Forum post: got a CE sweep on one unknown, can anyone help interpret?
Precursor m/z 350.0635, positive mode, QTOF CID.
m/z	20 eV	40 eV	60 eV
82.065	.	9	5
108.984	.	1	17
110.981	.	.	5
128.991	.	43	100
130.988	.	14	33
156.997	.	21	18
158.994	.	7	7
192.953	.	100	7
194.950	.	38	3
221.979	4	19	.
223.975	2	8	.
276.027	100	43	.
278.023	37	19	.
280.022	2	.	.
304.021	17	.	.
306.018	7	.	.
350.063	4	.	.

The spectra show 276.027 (C11H12ClFNO2S+) as the strongest signal at low energy, with 128.991 (C6H3ClF+) taking its place at high energy.
Adduct: [M+H]+
Formula: C14H17ClFNO4S
Smiles: CCOC(=O)C1CCCN(S(=O)(=O)c2cccc(Cl)c2F)C1
